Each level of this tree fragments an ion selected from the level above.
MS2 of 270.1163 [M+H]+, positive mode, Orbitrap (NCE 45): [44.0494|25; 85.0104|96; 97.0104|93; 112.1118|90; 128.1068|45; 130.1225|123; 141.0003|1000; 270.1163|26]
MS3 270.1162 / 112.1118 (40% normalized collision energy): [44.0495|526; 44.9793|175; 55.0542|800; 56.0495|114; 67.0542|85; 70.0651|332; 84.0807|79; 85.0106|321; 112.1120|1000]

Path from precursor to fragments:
C13H20NO3S+, minus C6H6O3S gives C7H14N+
formula: C13H19NO3S
smiles: OC(=O)c1sccc1CN1CCCCCC1CO
